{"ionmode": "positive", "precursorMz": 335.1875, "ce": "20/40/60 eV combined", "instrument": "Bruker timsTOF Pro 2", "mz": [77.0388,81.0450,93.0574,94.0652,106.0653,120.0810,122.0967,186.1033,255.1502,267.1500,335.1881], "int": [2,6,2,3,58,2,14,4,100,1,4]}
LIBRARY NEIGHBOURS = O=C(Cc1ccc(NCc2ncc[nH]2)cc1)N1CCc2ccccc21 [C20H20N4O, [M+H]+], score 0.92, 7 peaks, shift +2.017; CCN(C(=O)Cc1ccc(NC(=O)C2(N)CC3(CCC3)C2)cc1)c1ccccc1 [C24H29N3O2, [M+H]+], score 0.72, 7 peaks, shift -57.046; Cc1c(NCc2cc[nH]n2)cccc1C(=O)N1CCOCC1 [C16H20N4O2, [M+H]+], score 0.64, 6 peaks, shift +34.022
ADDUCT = [M+H]+
CANDIDATE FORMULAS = C20H22N4O (+2.6 ppm), C12H26F4N4S (-3.6 ppm), C15H22F4N4 (+6.5 ppm), C18H32Cl2O (-8.4 ppm); 31 CHNOPSFCl formulas within 10 ppm
FORMULA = C20H22N4O
SMILES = CCN(C(=O)Cc1ccc(NCc2ncc[nH]2)cc1)c1ccccc1
